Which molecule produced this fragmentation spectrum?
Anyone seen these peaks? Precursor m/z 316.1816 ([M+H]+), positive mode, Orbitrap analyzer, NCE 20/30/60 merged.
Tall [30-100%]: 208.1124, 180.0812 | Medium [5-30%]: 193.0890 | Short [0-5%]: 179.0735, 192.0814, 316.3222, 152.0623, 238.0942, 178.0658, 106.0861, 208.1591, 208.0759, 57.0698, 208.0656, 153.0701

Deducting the [M+H]+ adduct from the precursor gives 316.1816 - 1.0073 = 315.1743 Da.
Against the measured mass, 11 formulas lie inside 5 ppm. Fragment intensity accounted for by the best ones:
C8H20F3N9O +0.1 ppm, 93%
C18H22FN3O -1.2 ppm, 96%
C21H21N3 +2.5 ppm, 98%
C13H22F5N3 +3.0 ppm, 2%
C11H19F2N9 +3.7 ppm, 97%
Coverage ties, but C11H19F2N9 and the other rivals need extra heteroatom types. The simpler C21H21N3 is right (+2.5 ppm; RDBE 13).
Peak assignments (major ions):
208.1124 C15H14N+, loss of C6H8N2
193.0890 C14H11N+, loss of C7H11N2
180.0812 C13H10N+, loss of C8H12N2
179.0735 C13H9N+, loss of C8H13N2
Suggested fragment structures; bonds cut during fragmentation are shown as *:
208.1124 *Cc1ccc2c(c1)c1ccccc1n2CC
193.0890 *c1ccc2c(c1)c1ccccc1n2CC
What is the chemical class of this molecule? Organoheterocyclic compounds > Indoles and derivatives > Carbazoles
Name: cmp-5; Formula: C21H21N3; SMILES: CCn1c2ccccc2c2cc(CNCc3ccccn3)ccc21
